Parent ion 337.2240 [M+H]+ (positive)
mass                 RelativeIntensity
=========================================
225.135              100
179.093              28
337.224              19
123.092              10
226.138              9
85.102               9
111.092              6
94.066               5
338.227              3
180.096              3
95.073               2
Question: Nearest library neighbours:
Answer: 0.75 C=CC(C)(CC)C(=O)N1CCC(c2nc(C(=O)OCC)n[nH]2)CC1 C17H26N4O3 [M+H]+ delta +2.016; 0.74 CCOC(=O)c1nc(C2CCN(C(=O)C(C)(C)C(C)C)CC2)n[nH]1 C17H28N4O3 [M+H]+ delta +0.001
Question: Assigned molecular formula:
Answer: C17H28N4O3
Question: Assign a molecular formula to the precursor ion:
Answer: C17H29N4O3+
Question: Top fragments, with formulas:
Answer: 225.135 C10H17N4O2+; 179.093 C8H11N4O+; 94.066 C6H8N+; 85.102 C6H13+
Question: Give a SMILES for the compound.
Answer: CCOC(=O)c1nc(C2CCN(C(=O)C(C)C(C)(C)C)CC2)n[nH]1
Question: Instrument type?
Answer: Bruker timsTOF Pro 2
Question: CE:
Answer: stepped 20/40/60 eV
Question: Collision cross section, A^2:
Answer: 186.1
